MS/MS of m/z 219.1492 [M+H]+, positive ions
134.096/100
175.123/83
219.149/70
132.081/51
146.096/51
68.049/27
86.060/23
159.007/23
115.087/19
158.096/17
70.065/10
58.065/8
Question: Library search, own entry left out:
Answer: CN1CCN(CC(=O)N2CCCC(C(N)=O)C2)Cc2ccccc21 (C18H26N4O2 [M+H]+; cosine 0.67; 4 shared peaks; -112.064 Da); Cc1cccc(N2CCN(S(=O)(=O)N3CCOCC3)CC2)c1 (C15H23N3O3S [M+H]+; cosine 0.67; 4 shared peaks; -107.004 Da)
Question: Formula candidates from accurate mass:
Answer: C13H18N2O (0.0 ppm)
Question: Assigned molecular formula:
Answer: C13H18N2O
Question: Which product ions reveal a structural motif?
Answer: 70.065 = pyrrolinium (proline/pyrrolidine immonium)
Question: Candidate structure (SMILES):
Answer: OC1CNCC1N1CCc2ccccc2C1
Question: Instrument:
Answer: Orbitrap ID-X
Question: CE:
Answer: NCE 30
